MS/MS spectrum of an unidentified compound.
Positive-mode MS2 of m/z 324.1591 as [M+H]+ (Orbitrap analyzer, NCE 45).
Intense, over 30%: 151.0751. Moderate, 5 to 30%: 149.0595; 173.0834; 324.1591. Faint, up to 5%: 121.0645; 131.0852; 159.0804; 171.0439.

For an [M+H]+ ion, the uncharged species has mass 324.1591 - 1.0073 = 323.1518 Da.
How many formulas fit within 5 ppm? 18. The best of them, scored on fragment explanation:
C20H21NO3 -1.0 ppm, 100%
C15H22ClN5O +1.7 ppm, 100%
C14H22N5O2P +2.2 ppm, 100%
Fragment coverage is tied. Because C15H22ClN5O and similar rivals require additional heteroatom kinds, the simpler C20H21NO3 is chosen (-1.0 ppm; RDBE 11).
Proposed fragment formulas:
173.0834 C11H11NO+, loss of C9H11O2
151.0751 C9H11O2+, loss of C11H11NO
149.0595 C9H9O2+, loss of C11H13NO
121.0645 C8H9O+, loss of C12H13NO2; methoxybenzyl
Result: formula C20H21NO3, SMILES COc1ccc(CCc2cc(=O)c3ccccc3n2C)cc1OC
